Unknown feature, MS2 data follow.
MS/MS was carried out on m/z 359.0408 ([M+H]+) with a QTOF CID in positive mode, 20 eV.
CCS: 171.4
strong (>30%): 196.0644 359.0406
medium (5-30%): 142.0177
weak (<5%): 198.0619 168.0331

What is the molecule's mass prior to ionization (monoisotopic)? 358.0325. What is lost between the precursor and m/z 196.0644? C4H5NO2S2. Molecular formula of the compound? C13H15ClN4O2S2. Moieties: sulfonamide; piperidine; thiophene; pyrimidine; aryl chloride. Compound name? N-[1-(5-chloropyrimidin-2-yl)piperidin-4-yl]thiophene-2-sulfonamide. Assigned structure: c1nc(N2CCC(NS(=O)(=O)c3cccs3)CC2)ncc1Cl.
